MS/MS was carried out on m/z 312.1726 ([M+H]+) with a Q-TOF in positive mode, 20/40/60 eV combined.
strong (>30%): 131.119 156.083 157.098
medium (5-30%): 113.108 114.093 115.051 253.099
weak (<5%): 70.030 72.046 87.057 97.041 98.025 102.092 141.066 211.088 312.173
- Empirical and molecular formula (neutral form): C15H22FN3O3
- Which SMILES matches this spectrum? CC(C)NC(=O)CCNC(=O)NCCOc1cccc(F)c1
